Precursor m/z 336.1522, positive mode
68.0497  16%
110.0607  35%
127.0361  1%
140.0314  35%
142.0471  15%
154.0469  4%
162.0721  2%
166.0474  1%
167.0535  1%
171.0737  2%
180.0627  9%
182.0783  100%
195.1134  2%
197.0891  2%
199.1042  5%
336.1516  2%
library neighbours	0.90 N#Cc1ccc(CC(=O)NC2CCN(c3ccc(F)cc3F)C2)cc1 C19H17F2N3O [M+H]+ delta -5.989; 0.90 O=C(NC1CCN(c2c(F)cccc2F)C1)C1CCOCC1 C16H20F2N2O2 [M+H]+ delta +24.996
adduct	[M+H]+
candidate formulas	C17H19F2N3O2 (+1.2 ppm), C16H24ClF2NO2 (-4.3 ppm), C11H22ClN7O3 (-7.0 ppm); 46 CHNOPSFCl formulas within 10 ppm
formula	C17H19F2N3O2
precursor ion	C17H20F2N3O2+
fragments	199.1042 C10H13F2N2+, 182.0783 C10H10F2N+, 180.0627 C10H8F2N+, 154.0469 C8H6F2N+, 142.0471 C7H6F2N+, 140.0314 C7H4F2N+, 68.0497 C4H6N+
smiles	Cc1noc(C)c1CC(=O)NC1CCN(c2ccc(F)cc2F)C1
instrument	Bruker timsTOF Pro 2
collision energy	40 eV
ccs	179.1
